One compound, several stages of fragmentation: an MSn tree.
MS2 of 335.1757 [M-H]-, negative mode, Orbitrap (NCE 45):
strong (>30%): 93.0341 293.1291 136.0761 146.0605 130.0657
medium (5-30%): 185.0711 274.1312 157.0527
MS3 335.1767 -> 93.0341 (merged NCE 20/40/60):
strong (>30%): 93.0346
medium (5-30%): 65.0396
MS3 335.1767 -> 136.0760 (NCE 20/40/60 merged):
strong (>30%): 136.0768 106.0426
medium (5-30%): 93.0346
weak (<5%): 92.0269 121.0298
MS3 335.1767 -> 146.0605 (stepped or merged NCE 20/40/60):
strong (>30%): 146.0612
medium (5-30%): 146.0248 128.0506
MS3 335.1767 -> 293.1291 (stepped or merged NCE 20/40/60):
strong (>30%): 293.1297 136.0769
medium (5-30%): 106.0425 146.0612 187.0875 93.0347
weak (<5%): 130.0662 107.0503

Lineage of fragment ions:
C21H23N2O2- -(C15H18N2O)-> C6H5O-
C21H23N2O2- -(C13H13NO)-> C8H10NO-
C21H23N2O2- -(C12H15NO)-> C9H8NO-
C21H23N2O2- -(C3H6)-> C18H17N2O2-
formula: C21H24N2O2
smiles: CC(C)Oc1cccc(CN(C)C(=O)Cc2c[nH]c3ccccc23)c1
